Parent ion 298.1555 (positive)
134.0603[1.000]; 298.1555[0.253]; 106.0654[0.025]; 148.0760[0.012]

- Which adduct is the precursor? [M+H]+
- Empirical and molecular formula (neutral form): C17H19N3O2
- What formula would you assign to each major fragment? 134.0603 C8H8NO+
- Total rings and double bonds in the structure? 10
- Putative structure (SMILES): O=C(CCc1ccccn1)NC1CCOC1c1cccnc1
- Common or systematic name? 3-(pyridin-2-yl)-N-[(2R,3S)-2-(pyridin-3-yl)oxolan-3-yl]propanamide
- Instrument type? Bruker timsTOF Pro 2
- CE: 20 eV
- Collision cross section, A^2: 165.1
